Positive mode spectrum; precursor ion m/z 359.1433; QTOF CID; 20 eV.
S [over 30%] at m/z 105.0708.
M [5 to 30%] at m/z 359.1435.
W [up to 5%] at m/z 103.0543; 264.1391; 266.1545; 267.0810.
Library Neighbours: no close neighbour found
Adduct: [M+H]+
Neutral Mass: 358.1351
Candidate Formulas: C19H19F5O (+1.2 ppm), C19H22N2O3S (+2.5 ppm), C14H20F2N6OS (-7.6 ppm); 89 CHNOPSFCl formulas within 10 ppm
Formula: C19H22N2O3S
Groups: lactam, sulfonamide, benzene ring
Name: N-methyl-N-[(4-methylphenyl)methyl]-4-(2-oxopyrrolidin-1-yl)benzene-1-sulfonamide
Smiles: Cc1ccc(CN(C)S(=O)(=O)c2ccc(N3CCCC3=O)cc2)cc1
